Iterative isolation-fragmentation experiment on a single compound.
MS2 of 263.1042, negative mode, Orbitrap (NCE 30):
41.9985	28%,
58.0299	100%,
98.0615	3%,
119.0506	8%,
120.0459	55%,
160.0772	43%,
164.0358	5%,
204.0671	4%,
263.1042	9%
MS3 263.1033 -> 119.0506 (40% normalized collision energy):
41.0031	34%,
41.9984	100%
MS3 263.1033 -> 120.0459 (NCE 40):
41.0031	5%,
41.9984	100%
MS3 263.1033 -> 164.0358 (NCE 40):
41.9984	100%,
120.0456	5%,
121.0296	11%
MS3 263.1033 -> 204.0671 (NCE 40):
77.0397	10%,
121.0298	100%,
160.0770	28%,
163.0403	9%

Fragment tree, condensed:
C13H15N2O4- -(C6H9NO3)-> C7H6NO-
C13H15N2O4- -(C5H9NO)-> C8H6NO3-
C13H15N2O4- -(C2H5NO)-> C11H10NO3-
- Which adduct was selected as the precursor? [M-H]-
- Write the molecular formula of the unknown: C13H16N2O4
- Any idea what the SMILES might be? CC(C)(CC(N)=O)NC(=O)c1ccc(C(=O)O)cc1
- Name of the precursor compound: 4-[(1-carbamoyl-2-methylpropan-2-yl)carbamoyl]benzoic acid
